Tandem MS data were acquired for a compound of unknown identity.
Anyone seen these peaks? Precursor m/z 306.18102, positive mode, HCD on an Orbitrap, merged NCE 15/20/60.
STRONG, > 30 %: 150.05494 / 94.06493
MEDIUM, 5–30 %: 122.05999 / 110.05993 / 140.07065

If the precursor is [M+H]+, then M = 306.18102 - 1.0073 = 305.1737 Da.
Of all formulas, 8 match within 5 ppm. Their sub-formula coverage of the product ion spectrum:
C16H23N3O3 -0.6 ppm, 100%
C10H24N7O2P +2.7 ppm, 48%
C9H23N9OS -2.9 ppm, 44%
C13H24FN3O4 -4.4 ppm, 34%
C9H20FN9O2 +4.4 ppm, 48%
The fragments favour C16H23N3O3 (-0.6 ppm; RDBE 7).
How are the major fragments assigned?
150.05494 C8H8NO2+, loss of C8H16N2O
140.07065 C7H10NO2+, loss of C9H14N2O
122.05999 C7H8NO+, loss of C9H16N2O2
110.05993 C6H8NO+, loss of C10H16N2O2
94.06493 C6H8N+, loss of C10H16N2O3
Possible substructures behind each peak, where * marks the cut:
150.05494 *C(=O)Cn1ccc(C)cc1=O
122.05999 *Cn1ccc(C)cc1=O
110.05993 *n1ccc(C)cc1=O
What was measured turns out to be Cc1ccn(CC(=O)N2CCNC(=O)C2CC(C)C)c(=O)c1, i.e. C16H23N3O3.
